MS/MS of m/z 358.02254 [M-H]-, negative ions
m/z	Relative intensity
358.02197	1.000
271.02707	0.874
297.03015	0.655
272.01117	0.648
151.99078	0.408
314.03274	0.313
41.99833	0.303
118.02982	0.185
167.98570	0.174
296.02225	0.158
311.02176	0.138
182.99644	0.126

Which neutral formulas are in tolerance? C10H11F2NO11 (-0.6 ppm), C16H10ClN3O5 (-3.0 ppm), C11H7F2N5O7 (-4.3 ppm); 61 CHNOPSFCl formulas within 5 ppm. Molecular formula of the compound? C16H10ClN3O5. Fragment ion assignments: 314.03274 C15H9ClN3O3-; 311.02176 C16H8ClN2O3-; 297.03015 C15H8ClN3O2-; 296.02225 C15H7ClN3O2-; 272.01117 C14H7ClNO3-; 271.02707 C14H8ClN2O2-; 118.02982 C7H4NO-; 41.99833 CNO-. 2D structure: O=C1NC(=O)C(c2ccccc2[N+](=O)[O-])=C1Nc1ccc(O)c(Cl)c1. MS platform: Orbitrap ID-X. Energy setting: 15% (normalized).
